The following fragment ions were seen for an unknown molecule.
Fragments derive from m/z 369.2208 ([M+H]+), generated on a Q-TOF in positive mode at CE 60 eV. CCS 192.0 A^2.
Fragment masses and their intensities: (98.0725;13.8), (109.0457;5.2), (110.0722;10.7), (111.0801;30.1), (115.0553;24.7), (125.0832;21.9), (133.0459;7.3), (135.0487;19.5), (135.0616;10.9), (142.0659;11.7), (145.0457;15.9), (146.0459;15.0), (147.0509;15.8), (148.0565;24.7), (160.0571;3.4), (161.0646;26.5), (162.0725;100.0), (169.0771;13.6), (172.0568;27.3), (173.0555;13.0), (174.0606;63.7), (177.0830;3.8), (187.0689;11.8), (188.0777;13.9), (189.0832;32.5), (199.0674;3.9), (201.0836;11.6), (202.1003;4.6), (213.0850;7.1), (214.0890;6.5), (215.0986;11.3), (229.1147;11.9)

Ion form [M+H]+; neutral M computed as 369.2208 - 1.0073 = 368.2135.
Mass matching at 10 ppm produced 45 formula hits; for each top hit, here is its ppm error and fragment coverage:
C17H26F2N6O -0.3 ppm, 83%
C20H25FN6 +2.9 ppm, 91%
C17H29FN6S -6.3 ppm, 80%
Fragment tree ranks C20H25FN6 first (+2.9 ppm, RDBE 11).
Working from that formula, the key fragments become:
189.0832 C11H10FN2+, loss of C9H16N4
174.0606 C10H7FN2+, loss of C10H19N4
172.0568 C11H7FN+, loss of C9H19N5
125.0832 C5H9N4+, loss of C15H17FN2
98.0725 C4H8N3+, loss of C16H18FN3
Candidate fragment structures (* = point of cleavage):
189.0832 *Cc1cnn(-c2ccc(F)cc2)c1C*
125.0832 *N(*)Cc1n[nH]c(CC)n1
98.0725 *c1n[nH]c(CC)n1
Answer: C20H25FN6, c1cc(F)ccc1-n1ncc2c1CC(C)(C)CN(Cc1n[nH]c(CC)n1)C2
